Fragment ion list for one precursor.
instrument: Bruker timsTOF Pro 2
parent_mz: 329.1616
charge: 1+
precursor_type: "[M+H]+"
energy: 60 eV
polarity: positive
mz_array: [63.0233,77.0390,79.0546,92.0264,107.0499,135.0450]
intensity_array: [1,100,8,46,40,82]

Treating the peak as [M+H]+ leaves a neutral of 329.1616 - 1.0073 = 328.1543 Da.
Of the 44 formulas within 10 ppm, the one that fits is C17H20N4O3 (+2.4 ppm, RDBE 10).
Fragment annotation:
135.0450 C8H7O2+, loss of C9H14N4O; methylenedioxybenzyl or methoxybenzoyl
107.0499 C7H7O+, loss of C10H14N4O2
79.0546 C6H7+, loss of C11H14N4O3
77.0390 C6H5+, loss of C11H16N4O3; phenyl
Annotated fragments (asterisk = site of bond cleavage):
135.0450 *C(=O)c1ccc(OC)cc1
107.0499 *c1ccc(OC)cc1
79.0546 *c1ccc(*)cc1
77.0390 *c1ccc(*)cc1
The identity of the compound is COc1ccc(C(=O)N2CCN(c3nccc(OC)n3)CC2)cc1, formula C17H20N4O3.
